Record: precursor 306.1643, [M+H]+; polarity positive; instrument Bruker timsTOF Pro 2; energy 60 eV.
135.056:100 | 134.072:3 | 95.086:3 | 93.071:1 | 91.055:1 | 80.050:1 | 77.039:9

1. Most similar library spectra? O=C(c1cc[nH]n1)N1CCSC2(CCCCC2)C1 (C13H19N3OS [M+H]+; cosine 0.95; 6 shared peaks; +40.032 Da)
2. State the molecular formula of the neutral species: C16H23N3OS
3. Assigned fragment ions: 135.056 C7H7N2O+, 134.072 C7H8N3+
4. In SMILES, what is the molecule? c12[nH]nc(C(=O)N3CCSC4(CCCCC4)C3)c1CCC2
